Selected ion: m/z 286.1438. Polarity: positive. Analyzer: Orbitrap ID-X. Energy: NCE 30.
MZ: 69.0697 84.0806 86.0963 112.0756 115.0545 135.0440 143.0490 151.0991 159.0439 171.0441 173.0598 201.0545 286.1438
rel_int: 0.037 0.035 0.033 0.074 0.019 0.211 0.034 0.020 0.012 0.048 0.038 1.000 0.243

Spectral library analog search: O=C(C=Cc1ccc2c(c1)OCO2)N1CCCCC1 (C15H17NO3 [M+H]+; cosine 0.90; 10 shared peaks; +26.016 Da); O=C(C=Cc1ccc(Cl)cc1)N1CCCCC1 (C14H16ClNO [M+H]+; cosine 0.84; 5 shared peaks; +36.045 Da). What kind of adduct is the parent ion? [M+H]+. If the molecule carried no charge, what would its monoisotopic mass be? 285.1365. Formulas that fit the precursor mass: C17H19NO3 (+0.1 ppm), C10H19N7OS (-2.3 ppm), C11H20N5O2P (+3.7 ppm); 14 CHNOPSFCl formulas within 5 ppm. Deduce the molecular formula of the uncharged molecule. C17H19NO3. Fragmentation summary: 201.0545 C12H9O3+; 135.0440 C8H7O2+; 112.0756 C6H10NO+. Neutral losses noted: C5H11N (piperidine) to 201.0545. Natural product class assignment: Alkaloids; Lysine alkaloids; Piperidine alkaloids. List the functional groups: amide; benzene ring; piperidine. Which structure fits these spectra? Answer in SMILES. C1CCCCN1C(=O)C=CC=Cc1ccc2c(c1)OCO2. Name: piperine.
